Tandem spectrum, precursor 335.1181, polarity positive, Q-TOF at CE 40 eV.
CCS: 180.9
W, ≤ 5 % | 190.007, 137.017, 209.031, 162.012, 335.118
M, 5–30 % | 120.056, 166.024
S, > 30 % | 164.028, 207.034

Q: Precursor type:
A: [M+H]+
Q: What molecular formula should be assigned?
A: C15H18N4O3S
Q: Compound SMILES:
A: COCC1(NC(=O)c2cnc(-c3ncccn3)s2)CCOCC1
